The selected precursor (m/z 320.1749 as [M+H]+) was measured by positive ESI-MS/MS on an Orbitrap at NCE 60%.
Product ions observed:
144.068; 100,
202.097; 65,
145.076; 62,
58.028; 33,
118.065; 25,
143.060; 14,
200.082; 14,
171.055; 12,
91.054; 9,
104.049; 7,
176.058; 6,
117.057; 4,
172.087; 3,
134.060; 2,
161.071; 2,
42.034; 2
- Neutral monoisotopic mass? 319.1685
- Precursor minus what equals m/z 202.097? C9H10
- Which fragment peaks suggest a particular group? 91.054 = benzyl/tropylium
- What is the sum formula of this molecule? C20H21N3O
- Best-matching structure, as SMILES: Cc1ccc(C(C)N(C)C(=O)c2ccc(-n3ccnc3)cc2)cc1
